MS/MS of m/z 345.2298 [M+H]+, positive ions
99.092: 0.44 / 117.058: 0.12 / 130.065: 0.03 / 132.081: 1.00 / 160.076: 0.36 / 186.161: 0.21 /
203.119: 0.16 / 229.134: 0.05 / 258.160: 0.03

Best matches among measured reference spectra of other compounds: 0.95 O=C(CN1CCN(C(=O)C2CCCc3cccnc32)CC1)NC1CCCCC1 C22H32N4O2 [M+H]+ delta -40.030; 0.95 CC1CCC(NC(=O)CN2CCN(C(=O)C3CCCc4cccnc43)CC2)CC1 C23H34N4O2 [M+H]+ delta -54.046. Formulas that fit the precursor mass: C19H28N4O2 (+3.8 ppm), C9H26F2N10O2 (+4.9 ppm), C16H29F5N2 (-7.5 ppm); 21 CHNOPSFCl formulas within 10 ppm. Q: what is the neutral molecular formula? C19H28N4O2. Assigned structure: CC(C)NC(=O)CN1CCN(C(=O)C2CCCc3cccnc32)CC1. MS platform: Bruker timsTOF Pro 2. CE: 40 eV. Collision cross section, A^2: 181.9.
